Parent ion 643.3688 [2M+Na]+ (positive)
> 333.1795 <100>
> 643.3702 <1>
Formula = C16H26N2O4
Fragments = 333.1795 C16H26N2NaO4+
Instrument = Bruker timsTOF Pro 2
Collision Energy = 20 eV
Ccs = 247.1
